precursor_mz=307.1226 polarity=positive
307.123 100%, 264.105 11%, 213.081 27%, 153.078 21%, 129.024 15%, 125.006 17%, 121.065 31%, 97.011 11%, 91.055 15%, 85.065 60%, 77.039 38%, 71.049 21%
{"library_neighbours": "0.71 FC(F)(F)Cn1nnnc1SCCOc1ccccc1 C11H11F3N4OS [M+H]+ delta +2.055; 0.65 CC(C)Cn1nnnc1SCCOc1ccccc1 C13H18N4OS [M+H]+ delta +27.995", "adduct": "[M+H]+", "formula": "C14H18N4O2S", "smiles": "c1ccc(OCCSc2nnnn2CC2CCCO2)cc1", "instrument": "Bruker timsTOF Pro 2", "collision_energy": "20/40/60 eV combined", "ccs": "169.1"}
